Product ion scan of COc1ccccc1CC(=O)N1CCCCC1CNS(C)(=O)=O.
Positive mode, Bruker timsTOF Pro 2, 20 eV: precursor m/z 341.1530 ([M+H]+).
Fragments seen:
121.0651 277 C8H9O+
193.1011 999
195.0978 60
341.1534 215 C16H25N2O4S+
Ion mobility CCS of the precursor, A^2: 174.1
